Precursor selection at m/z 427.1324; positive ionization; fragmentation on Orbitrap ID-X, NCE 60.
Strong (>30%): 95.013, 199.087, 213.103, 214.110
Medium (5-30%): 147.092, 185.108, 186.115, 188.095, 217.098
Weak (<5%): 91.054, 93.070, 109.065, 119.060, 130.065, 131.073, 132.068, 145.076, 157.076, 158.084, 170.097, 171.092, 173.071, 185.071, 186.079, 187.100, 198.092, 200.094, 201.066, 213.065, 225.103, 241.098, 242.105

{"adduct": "[M+H]+", "formula": "C22H22N2O5S", "smiles": "COc1ccc(C)cc1S(=O)(=O)Nc1ccc2c(c1)N(C(=O)c1ccco1)CCC2"}
